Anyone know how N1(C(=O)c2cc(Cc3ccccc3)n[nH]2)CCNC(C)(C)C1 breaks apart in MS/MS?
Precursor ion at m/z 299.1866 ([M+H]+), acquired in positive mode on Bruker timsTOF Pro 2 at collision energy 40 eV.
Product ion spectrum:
strong (>30%): 184.088 [C11H10N3+] 185.072 [C11H9N2O+] 228.114 [C13H14N3O+]
medium (5-30%): 106.040 [C5H4N3+] 282.161 [C17H20N3O+]
weak (<5%): 79.019 [C5H3O+] 91.055 [C7H7+] 107.025 [C5H3N2O+] 150.067 [C7H8N3O+]
